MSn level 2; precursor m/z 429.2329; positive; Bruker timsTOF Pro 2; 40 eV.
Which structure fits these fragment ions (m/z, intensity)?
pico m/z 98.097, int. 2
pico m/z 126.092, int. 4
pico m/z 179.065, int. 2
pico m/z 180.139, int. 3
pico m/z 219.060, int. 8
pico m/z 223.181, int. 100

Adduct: [M+H]+
Neutral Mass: 428.2246
Candidate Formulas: C18H35F2N2O5P (+1.1 ppm), C23H32N4O2S (+2.4 ppm), C14H32N6O9 (+5.9 ppm); 104 CHNOPSFCl formulas within 10 ppm
Formula: C23H32N4O2S
Fragments: 223.181 C13H23N2O+; 219.060 C11H11N2OS+; 126.092 C7H12NO+
Name: 1-{[(1,3-benzothiazol-2-yl)(ethyl)carbamoyl]methyl}-N-cyclohexylpiperidine-3-carboxamide
Smiles: CCN(C(=O)CN1CCCC(C(=O)NC2CCCCC2)C1)c1nc2ccccc2s1
